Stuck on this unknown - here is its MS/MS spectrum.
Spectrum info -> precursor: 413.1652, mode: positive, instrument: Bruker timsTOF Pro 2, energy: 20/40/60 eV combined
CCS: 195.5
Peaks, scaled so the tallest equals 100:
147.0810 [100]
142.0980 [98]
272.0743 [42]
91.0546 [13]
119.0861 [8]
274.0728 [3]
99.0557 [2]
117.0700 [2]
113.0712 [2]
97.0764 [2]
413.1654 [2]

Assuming [M+H]+, what neutral mass results? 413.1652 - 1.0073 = 412.1579 Da.
There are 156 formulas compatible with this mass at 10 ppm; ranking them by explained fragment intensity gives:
C18H22F6N2O2 -1.5 ppm, 100%
C19H18F2N8O +1.8 ppm, 100%
C21H24N4O3S +2.5 ppm, 100%
Explained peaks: C21H24N4O3S ties C18H22F6N2O2. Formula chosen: C21H24N4O3S (+2.5 ppm, RDBE 12).
How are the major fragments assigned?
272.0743 C15H14NO2S+, loss of C6H11N3O
147.0810 C10H11O+, loss of C11H14N4O2S
142.0980 C6H12N3O+, loss of C15H13NO2S
119.0861 C9H11+, loss of C12H14N4O3S
91.0546 C7H7+, loss of C14H18N4O3S; benzyl/tropylium
This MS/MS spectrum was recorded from CC(C)c1ccc(C(=O)Nc2sccc2C(=O)N2CCN3C(=O)NCC3C2)cc1, which has the formula C21H24N4O3S.
